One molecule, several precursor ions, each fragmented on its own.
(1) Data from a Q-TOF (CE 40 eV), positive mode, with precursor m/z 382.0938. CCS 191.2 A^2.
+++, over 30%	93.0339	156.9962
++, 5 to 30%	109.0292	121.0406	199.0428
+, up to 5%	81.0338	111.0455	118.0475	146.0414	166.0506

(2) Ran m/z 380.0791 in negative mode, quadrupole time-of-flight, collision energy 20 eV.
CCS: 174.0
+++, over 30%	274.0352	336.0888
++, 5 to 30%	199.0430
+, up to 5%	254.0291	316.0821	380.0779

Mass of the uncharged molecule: 381.0865 from 382.0938 as [M+H]+; 381.0864 from 380.0791 as [M-H]-.
1. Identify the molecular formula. C15H18F3NO5S
2. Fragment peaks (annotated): from the [M-H]- precursor, 336.0888 C14H17F3NO3S-; 274.0352 C11H10F2NO3S-; 199.0430 C9H11O3S-
3. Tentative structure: CC(C)Oc1ccc(S(=O)(=O)N2CCC(C(=O)O)(C(F)(F)F)C2)cc1
